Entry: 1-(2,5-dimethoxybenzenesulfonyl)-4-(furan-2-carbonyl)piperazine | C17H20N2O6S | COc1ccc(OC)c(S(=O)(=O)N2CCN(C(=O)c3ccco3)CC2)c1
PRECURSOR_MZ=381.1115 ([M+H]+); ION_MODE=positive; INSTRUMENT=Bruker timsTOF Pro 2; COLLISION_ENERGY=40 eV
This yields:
m/z: 68.050, 77.039, 79.055, 81.071, 83.061, 84.069, 92.026, 94.042, 95.013, 105.034, 107.050, 109.066, 112.040, 122.037, 123.044, 125.060, 135.056, 137.060, 153.055, 179.082
Height: 3, 42, 15, 4, 9, 10, 16, 18, 100, 7, 63, 71, 8, 3, 3, 13, 7, 21, 13, 7
ann: C4H6N+, C6H5+, C6H7+, C6H9+, C4H7N2+, C4H8N2+, C6H4O+, C6H6O+, C5H3O2+, C7H5O+, C7H7O+, C7H9O+, C5H6NO2+, C7H6O2+, C7H7O2+, C7H9O2+, C7H7N2O+, C8H9O2+, -, C9H11N2O2+
Collision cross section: 183.2
